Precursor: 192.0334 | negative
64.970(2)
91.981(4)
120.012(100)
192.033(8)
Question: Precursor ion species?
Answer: [M-H]-
Question: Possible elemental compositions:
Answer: C9H8ClN3 (0.0 ppm), C6H11NO4S (-1.0 ppm), C7H4FN5O (+3.6 ppm), C5H9FN3O2P (-5.0 ppm)
Question: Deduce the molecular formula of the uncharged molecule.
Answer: C6H11NO4S
Question: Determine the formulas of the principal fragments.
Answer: 120.012 C3H6NO2S-; 91.981 CH2NO2S-
Question: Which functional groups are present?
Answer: carboxylic acid; sulfonamide
Question: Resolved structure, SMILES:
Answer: O=C(O)CCN1CCCS1(=O)=O
Question: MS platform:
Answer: Orbitrap ID-X
Question: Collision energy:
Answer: 20% (normalized)
